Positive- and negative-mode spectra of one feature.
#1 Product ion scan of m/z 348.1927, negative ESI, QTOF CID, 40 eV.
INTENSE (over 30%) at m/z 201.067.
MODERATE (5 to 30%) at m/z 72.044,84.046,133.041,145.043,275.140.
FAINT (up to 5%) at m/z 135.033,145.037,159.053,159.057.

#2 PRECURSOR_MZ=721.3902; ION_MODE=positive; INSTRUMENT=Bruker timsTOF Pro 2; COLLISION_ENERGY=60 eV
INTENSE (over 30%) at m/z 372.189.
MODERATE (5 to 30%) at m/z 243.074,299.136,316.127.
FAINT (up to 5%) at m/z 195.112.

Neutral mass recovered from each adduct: 349.2000 from 348.1927 as [M-H]-, 349.2005 from 721.3902 as [2M+Na]+.
Question: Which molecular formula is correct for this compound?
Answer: C18H27N3O4
Question: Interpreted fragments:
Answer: from the [M-H]- precursor, 201.067 C11H9N2O2-; 145.043 C8H5N2O-; 133.041 C7H5N2O-; 84.046 C4H6NO-; 72.044 C3H6NO-
Question: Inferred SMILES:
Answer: CNC(=O)CC1(O)CCCN(C(=O)c2cccnc2OCC(C)C)C1
